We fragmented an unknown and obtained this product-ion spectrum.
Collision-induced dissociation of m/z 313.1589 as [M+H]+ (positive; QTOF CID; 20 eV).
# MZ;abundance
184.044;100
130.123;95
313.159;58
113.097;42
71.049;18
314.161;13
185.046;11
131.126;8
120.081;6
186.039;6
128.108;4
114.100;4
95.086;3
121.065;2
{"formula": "C15H24N2O3S", "name": "4-(1-{[1-(oxolan-2-yl)propyl]amino}ethyl)benzene-1-sulfonamide", "smiles": "CCC(NC(C)c1ccc(S(N)(=O)=O)cc1)C1CCCO1"}
